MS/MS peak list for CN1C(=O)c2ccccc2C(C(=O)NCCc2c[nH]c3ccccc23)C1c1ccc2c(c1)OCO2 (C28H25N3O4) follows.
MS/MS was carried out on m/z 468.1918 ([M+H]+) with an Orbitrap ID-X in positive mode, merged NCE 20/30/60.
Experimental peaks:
strong (>30%): 144.0807 164.0706 277.0495 308.0917
medium (5-30%): 191.0491 193.0647 221.0597 249.0544 251.0701 282.1126 294.0762 437.1490
weak (<5%): 143.0730 165.0700 219.0440 468.1908
